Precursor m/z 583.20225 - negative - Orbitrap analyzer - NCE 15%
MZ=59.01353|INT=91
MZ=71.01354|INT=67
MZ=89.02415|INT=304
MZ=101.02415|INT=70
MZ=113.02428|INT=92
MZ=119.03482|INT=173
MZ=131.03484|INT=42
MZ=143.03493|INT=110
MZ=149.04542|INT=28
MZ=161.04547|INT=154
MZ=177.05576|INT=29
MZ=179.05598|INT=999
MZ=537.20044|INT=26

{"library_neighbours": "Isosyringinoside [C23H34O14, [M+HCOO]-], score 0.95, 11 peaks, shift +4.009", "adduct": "[M+HCOO]-", "formula": "C26H34O12", "smiles": "COc1ccc(C(OC2OC(CO)C(O)C(O)C2O)C(CO)Oc2ccc(C=CCO)cc2OC)cc1O"}
